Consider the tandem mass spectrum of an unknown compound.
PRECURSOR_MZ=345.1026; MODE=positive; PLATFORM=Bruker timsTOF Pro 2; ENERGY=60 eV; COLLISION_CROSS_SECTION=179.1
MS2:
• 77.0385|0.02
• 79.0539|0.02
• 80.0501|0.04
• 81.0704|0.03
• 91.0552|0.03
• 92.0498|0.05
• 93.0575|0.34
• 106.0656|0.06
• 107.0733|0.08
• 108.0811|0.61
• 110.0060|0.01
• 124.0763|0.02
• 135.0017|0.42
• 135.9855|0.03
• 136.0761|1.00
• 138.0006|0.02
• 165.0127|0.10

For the [M+H]+ case the neutral comes to 345.1026 - 1.0073 = 344.0953 Da.
Mass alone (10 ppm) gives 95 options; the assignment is C16H16N4O3S, error +2.9 ppm, RDBE 11.
What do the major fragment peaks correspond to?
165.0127 C7H5N2OS+, loss of C9H12N2O2
136.0761 C8H10NO+, loss of C8H7N3O2S
135.0017 C6H3N2S+, loss of C10H14N2O3
108.0811 C7H10N+, loss of C9H7N3O3S
107.0733 C7H9N+, loss of C9H8N3O3S
106.0656 C7H8N+, loss of C9H9N3O3S
93.0575 C6H7N+, loss of C10H10N3O3S
Cleavage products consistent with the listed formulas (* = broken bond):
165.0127 *Cn1cnc2sccc2c1=O
136.0761 *Cc1c(C)cc(C)[nH]c1=O
The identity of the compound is Cc1cc(C)c(CNC(=O)Cn2cnc3sccc3c2=O)c(=O)[nH]1, formula C16H16N4O3S.
